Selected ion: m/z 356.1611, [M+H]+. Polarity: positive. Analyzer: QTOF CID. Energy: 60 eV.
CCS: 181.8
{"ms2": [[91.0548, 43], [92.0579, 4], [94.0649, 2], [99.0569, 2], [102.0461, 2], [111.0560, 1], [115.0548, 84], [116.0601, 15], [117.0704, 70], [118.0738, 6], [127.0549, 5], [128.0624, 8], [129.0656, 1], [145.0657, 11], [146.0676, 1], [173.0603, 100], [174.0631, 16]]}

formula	C19H21N3O4
fragments	173.0603 C11H9O2+; 145.0657 C10H9O+; 128.0624 C10H8+; 117.0704 C9H9+; 115.0548 C9H7+
groups	amide; benzene ring; furan; pyrazole
smiles	c1(C)cccc2c(C)c(C(=O)NC3COCC3Oc3cnn(C)c3)oc12
name	3,7-dimethyl-N-[(3S,4S)-4-[(1-methyl-1H-pyrazol-4-yl)oxy]oxolan-3-yl]-1-benzofuran-2-carboxamide
